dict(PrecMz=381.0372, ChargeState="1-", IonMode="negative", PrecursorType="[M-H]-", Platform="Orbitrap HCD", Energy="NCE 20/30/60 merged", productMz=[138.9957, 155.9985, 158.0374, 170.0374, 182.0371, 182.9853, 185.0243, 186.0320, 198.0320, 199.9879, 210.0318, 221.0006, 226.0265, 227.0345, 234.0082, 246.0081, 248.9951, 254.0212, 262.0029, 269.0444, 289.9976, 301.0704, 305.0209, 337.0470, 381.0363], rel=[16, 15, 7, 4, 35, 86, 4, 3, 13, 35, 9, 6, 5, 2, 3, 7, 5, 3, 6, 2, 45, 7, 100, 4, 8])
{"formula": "C17H15ClO8", "precursor_ion": "C17H14ClO8-", "fragments": "305.0209 C15H10ClO5-; 301.0704 C16H13O6-; 289.9976 C14H7ClO5-; 246.0081 C13H7ClO3-; 199.9879 C8H5ClO4-; 182.9853 C8H4ClO3-; 155.9985 C7H5ClO2-; 138.9957 C7H4ClO-", "class": "Benzene and substituted derivatives / Diphenylethers", "smiles": "COC(=O)c1cc(O)cc(OC)c1Oc1c(Cl)c(C)cc(O)c1C(=O)O", "name": "3-chloro-6-hydroxy-2-(4-hydroxy-2-methoxy-6-methoxycarbonylphenoxy)-4-methylbenzoic acid"}
